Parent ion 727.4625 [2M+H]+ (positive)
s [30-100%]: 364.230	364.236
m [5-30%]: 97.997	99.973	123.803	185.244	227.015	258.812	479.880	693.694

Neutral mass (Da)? 363.2270. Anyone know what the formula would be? C18H29N5O3. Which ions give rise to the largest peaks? 364.236 C18H30N5O3+. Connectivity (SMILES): CCC(C(=O)Nc1cc(C)on1)N1CCN(C2CCCCNC2=O)CC1. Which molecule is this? N-(5-methyl-1,2-oxazol-3-yl)-2-[4-(2-oxoazepan-3-yl)piperazin-1-yl]butanamide. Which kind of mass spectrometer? Bruker timsTOF Pro 2. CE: 20/40/60 eV combined. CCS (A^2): 266.8.
